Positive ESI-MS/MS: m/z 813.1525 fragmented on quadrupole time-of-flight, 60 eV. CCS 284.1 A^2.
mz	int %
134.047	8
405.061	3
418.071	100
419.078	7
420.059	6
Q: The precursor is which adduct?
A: [2M+Na]+
Q: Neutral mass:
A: 395.0803
Q: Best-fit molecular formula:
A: C18H19Cl2N3O3
Q: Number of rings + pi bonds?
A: 10
